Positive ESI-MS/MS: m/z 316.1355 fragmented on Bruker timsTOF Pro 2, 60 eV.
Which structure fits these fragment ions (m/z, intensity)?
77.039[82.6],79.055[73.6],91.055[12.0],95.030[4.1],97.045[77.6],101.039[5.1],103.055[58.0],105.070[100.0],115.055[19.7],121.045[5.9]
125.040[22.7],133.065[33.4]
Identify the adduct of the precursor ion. [M+H]+. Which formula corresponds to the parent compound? C18H18FNO3. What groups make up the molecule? carboxylic acid, amide, benzene ring, aryl fluoride. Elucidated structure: c1cccc(CC)c1C(=O)NC(CC(=O)O)c1ccc(F)cc1.
